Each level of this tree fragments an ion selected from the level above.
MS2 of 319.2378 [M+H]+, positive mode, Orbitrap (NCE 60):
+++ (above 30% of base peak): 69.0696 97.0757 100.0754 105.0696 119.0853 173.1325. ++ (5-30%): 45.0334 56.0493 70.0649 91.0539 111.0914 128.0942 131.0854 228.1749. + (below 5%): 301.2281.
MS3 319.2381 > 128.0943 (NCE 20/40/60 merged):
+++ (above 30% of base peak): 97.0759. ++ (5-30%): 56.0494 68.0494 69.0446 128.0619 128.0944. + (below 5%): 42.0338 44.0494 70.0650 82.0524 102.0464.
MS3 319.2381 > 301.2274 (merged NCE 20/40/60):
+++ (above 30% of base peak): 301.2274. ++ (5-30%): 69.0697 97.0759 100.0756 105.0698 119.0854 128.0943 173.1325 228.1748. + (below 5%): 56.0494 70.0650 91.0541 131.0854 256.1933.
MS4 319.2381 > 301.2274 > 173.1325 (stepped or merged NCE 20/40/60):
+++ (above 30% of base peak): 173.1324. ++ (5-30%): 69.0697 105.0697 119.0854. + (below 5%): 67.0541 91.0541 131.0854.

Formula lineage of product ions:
C19H31N2O2+ -(C13H19O)-> C6H12N2O+
C19H31N2O2+ -(H2O)-> C19H29N2O+ -(C6H12N2O)-> C13H17+
1. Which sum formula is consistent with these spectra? C19H30N2O2
2. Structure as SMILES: OCCN1CCN(CC(O)c2ccc(C3CCCC3)cc2)CC1
3. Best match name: 1-(4-cyclopentylphenyl)-2-[4-(2-hydroxyethyl)-1-piperazinyl]ethanol
